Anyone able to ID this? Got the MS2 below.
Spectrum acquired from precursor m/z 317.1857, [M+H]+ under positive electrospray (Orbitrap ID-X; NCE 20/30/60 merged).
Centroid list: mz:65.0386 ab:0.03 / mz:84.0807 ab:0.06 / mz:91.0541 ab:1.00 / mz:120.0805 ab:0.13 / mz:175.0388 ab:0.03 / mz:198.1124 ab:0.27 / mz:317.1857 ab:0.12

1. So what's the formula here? C18H24N2O3
2. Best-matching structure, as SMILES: c1cccc(CN2CC(C(=O)N3CCCC(OC)C3)CC2=O)c1
